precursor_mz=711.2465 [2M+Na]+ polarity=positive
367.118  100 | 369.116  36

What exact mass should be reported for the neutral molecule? 344.1292. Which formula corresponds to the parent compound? C19H21ClN2O2. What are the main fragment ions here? 367.118 C19H21ClN2NaO2+. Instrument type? Bruker timsTOF Pro 2. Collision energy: 20/40/60 eV combined. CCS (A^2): 259.8.
